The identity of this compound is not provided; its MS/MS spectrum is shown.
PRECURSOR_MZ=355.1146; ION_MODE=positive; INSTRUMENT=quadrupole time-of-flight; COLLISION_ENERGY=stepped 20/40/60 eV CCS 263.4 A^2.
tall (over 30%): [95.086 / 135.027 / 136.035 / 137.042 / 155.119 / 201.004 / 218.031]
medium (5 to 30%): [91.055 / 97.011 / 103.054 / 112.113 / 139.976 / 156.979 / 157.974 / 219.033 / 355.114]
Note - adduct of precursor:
[M+H]+
Which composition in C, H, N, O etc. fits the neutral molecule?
C16H22N2O3S2
Inferred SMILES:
CC1CC(NC(=O)NCC2=CCCCC2)c2ccsc2S1(=O)=O
